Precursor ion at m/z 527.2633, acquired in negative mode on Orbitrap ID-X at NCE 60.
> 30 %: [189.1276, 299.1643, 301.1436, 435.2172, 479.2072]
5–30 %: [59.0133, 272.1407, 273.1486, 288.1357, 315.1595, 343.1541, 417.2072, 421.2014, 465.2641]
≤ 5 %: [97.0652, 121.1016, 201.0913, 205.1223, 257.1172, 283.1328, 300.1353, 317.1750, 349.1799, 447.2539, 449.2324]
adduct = [M-H]-
neutral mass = 528.2723
candidate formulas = C30H40O8 (-3.3 ppm), C28H41N4O2PS (+3.4 ppm), C18H39F2N10O2PS (+4.1 ppm); 127 CHNOPSFCl formulas within 5 ppm
formula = C30H40O8
rdbe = 11
class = Lipids and lipid-like molecules / Steroids and steroid derivatives
groups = carboxylic acid, ketone, alcohol, steroid-type tetracycle
smiles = CC(CC(=O)CC(C)C1CC(=O)C2(C)C3=C(C(=O)C(O)C12C)C1(C)CCC(=O)C(C)(C)C1CC3=O)C(=O)O
name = Deacetyl ganoderic acid F
